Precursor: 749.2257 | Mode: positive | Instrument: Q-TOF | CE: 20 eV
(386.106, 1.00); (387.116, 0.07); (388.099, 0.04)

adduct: [2M+Na]+
neutral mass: 363.1165
formula: C16H18FN5O2S
